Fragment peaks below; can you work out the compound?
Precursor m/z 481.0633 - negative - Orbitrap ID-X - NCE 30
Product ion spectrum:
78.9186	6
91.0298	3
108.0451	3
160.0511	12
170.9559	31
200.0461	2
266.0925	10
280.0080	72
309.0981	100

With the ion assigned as [M-H]-, the free molecule has mass 481.0633 + 1.0073 = 482.0706.
Elemental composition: C21H19BrN6O3, +0.8 ppm, RDBE 15.
Fragment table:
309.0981 C16H13N4O3-, loss of C5H5BrN2
280.0080 C11H11BrN3O-, loss of C10H7N3O2
266.0925 C15H12N3O2-, loss of C6H6BrN3O
170.9559 C5H4BrN2-, loss of C16H14N4O3
160.0511 C8H6N3O-, loss of C13H12BrN3O2
91.0298 C5H3N2-, loss of C16H15BrN4O3
78.9186 Br-, loss of C21H18N6O3; bromide
Substructure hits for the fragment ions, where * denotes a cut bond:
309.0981 *C(=O)C1CC2CC2N1C(=O)Cn1nc(C(N)=O)c2ccccc21
280.0080 *N1C(C(=O)Nc2cccc(Br)n2)CC2CC21
170.9559 *Nc1cccc(Br)n1
160.0511 *n1nc(C(N)=O)c2ccccc21
Which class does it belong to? Organic acids and derivatives > Carboxylic acids and derivatives > Amino acids, peptides, and analogues
Final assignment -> Complement factor D-IN-1, C21H19BrN6O3, NC(=O)c1nn(CC(=O)N2C(C(=O)Nc3cccc(Br)n3)CC3CC32)c2ccccc12
No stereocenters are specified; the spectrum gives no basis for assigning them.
